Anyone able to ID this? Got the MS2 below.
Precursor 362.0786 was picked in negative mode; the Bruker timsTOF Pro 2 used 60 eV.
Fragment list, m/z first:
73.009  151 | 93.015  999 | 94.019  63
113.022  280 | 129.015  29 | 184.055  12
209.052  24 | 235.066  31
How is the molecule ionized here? [M-H]-. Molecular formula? C17H15F2N3O2S. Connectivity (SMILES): Cc1cc(C)n(-c2ccccc2NS(=O)(=O)c2c(F)cccc2F)n1.
